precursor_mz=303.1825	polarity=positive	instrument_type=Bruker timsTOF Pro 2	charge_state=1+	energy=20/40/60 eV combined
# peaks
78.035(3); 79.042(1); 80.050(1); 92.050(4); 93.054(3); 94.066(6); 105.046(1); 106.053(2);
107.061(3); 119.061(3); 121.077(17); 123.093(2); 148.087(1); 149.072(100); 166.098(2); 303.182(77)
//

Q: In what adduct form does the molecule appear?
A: [M+H]+
Q: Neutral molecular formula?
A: C16H22N4O2
Q: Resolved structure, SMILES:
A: N1C(=O)CCC(NC(=O)c2cnccc2N(C)C)C1C1CC1
